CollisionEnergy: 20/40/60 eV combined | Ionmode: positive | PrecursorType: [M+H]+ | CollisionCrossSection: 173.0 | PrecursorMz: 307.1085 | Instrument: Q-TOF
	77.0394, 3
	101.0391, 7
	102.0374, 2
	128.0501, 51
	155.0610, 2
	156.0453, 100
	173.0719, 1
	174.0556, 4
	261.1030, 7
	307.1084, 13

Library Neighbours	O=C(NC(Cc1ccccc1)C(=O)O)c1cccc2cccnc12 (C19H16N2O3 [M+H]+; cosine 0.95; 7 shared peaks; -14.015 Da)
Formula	C18H14N2O3
Fragments	156.0453 C10H6NO+; 128.0501 C9H6N+; 101.0391 C8H5+
Diagnostic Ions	77.0394 = phenyl
Smiles	O=C(NC(C(=O)O)c1ccccc1)c1cccc2cccnc12
